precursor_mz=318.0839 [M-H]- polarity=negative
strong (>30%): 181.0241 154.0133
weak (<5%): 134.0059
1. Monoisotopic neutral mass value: 319.0903
2. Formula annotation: C14H14FN5OS
3. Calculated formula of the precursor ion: C14H13FN5OS-
4. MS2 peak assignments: 181.0241 C8H6FN2S-, 154.0133 C7H5FNS-
5. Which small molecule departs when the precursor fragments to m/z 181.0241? C6H7N3O
6. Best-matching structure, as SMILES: Cc1cc2sc(NC(=O)NCc3ccnn3C)nc2cc1F
7. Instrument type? Bruker timsTOF Pro 2
8. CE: 40 eV
9. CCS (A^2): 187.0
